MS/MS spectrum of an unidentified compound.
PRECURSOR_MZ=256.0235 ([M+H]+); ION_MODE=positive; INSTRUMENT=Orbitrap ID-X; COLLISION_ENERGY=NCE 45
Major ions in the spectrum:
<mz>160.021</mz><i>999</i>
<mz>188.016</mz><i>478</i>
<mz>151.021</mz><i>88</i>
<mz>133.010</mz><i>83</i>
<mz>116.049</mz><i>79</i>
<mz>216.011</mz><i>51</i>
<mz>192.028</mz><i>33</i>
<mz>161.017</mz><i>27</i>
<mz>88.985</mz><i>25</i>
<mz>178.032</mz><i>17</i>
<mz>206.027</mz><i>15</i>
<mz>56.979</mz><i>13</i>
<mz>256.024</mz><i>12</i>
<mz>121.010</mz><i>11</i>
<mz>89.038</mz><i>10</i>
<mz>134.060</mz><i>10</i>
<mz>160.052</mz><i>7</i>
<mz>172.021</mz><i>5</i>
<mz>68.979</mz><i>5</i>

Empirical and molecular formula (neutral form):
C11H7F2NO2S
Compound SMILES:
O=C(O)c1sc(-c2ccccc2)nc1C(F)F
Q: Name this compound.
4-(difluoromethyl)-2-phenyl-1,3-thiazole-5-carboxylic acid
